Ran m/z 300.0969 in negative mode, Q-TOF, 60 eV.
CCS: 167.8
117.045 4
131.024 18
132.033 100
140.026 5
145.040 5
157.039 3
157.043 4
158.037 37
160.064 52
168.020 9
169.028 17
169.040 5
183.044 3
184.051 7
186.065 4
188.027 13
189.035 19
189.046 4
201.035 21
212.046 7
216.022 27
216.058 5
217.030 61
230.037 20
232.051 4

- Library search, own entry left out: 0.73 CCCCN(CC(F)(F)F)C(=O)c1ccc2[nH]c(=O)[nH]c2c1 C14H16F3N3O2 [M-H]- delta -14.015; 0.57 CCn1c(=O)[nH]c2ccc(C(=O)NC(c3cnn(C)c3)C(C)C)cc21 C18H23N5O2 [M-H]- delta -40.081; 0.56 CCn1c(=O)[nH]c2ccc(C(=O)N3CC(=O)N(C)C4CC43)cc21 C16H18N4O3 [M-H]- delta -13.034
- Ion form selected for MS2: [M-H]-
- Candidate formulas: C8H20N3O7P (+1.0 ppm), C15H18ClF2NO (-1.1 ppm), C13H14F3N3O2 (+1.2 ppm), C8H21ClN5O3P (-9.6 ppm); 36 CHNOPSFCl formulas within 10 ppm
- Elemental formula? C13H14F3N3O2
- Which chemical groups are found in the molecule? amide, benzene ring, imidazole, trifluoromethyl
- What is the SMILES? C(C)n1c(=O)[nH]c2cc(C(=O)N(C)CC(F)(F)F)ccc21
- Molecule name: 1-ethyl-N-methyl-2-oxo-N-(2,2,2-trifluoroethyl)-2,3-dihydro-1H-1,3-benzodiazole-5-carboxamide
